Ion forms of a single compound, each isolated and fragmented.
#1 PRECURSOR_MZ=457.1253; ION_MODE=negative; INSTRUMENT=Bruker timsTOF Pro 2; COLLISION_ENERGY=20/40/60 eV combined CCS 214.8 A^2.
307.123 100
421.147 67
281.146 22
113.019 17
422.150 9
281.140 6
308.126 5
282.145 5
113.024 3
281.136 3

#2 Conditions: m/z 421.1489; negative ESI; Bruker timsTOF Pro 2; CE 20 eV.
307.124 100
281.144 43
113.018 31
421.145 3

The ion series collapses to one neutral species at 422.1559 from 457.1253 as [M+Cl]-; 422.1562 from 421.1489 as [M-H]-.
FORMULA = C18H26N6O2S2
FRAGMENTS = from the [M-H]- precursor, 307.124 C14H19N4O2S-; 281.144 C13H21N4OS-; 113.018 C4H5N2S-
SMILES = Cc1csc(NC(=O)NCC2CCCC(CNC(=O)Nc3nc(C)cs3)C2)n1
